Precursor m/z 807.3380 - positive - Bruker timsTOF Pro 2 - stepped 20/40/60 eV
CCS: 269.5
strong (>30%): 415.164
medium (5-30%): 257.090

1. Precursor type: [2M+Na]+
2. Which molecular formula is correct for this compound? C23H24N2O4
3. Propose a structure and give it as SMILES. Cc1c(C(C)NC(=O)COc2cccc(N3CCCC3=O)c2)oc2ccccc12
